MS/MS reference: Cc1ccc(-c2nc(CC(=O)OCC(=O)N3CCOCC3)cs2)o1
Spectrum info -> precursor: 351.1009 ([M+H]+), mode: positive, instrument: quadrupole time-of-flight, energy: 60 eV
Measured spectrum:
(70.0652, 0.051)(C4H8N+) (70.9951, 0.978) (72.9906, 0.051) (88.0755, 0.293)(C4H10NO+) (100.0759, 0.176)(C5H10NO+) (107.0499, 0.045) (108.0448, 0.835)(C6H6NO+) (117.0579, 0.044)
(123.0270, 0.055) (136.0221, 0.103)(C7H6NS+) (146.0823, 0.046)(C6H12NO3+) (150.0377, 0.130)(C8H8NS+) (164.0164, 0.056)(C8H6NOS+) (178.0325, 1.000)(C9H8NOS+) (180.0299, 0.068) (206.0270, 0.086)(C10H8NO2S+)
